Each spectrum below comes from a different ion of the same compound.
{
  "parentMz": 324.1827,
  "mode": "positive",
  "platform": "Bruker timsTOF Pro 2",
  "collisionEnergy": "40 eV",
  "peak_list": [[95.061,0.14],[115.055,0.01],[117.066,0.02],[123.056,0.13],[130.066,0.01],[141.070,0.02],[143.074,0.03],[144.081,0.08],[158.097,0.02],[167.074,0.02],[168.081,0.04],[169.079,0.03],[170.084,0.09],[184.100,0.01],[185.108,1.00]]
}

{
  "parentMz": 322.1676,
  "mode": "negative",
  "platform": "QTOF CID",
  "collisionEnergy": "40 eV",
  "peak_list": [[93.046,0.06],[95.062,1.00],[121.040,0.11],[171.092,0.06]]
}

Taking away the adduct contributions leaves 323.1754 from 324.1827 as [M+H]+, 323.1749 from 322.1676 as [M-H]-.
Q: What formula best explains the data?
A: C18H21N5O
Q: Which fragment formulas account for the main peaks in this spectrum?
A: from the [M-H]- precursor, 171.092 C11H11N2-, 121.040 C6H5N2O-, 95.062 C5H7N2-, 93.046 C5H5N2-
Q: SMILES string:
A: Cc1cc(C)n(-c2ccccc2CNC(=O)Cc2cc(C)[nH]n2)n1
